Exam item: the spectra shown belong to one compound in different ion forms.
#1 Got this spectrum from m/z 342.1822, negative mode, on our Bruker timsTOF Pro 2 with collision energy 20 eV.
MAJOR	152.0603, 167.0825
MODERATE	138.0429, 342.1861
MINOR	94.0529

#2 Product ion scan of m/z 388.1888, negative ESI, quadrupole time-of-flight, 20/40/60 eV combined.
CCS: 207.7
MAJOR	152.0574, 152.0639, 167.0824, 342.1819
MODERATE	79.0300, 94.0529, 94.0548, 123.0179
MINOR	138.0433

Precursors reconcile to 343.1895 from 342.1822 as [M-H]-, 343.1906 from 388.1888 as [M+HCOO]-.
FORMULA	C19H25N3O3
FRAGMENTS	from the [M-H]- precursor, 167.0825 C8H11N2O2-, 152.0603 C7H8N2O2-, 138.0429 C6H6N2O2-
SMILES	c1cccc(CCC(C)NC(=O)Nc2cc(C(=O)OCC)n(C)c2)c1
